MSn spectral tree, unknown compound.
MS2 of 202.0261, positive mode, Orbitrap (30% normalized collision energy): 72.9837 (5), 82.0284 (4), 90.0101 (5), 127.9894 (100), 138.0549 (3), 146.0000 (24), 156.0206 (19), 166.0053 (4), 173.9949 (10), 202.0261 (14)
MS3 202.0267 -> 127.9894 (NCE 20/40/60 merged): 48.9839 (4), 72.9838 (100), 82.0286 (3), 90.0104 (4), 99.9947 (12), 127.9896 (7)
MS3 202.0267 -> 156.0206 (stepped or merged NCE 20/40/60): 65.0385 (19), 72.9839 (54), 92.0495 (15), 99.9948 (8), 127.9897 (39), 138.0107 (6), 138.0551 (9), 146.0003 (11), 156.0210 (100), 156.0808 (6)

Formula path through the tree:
C8H9ClNO3+ -(C3H6O2)-> C5H3ClNO+
C8H9ClNO3+ -(CH2O2)-> C7H7ClNO+
{"adduct": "[M+H]+", "formula": "C8H8ClNO3", "smiles": "CCOc1ccc(Cl)c(C(=O)O)n1"}
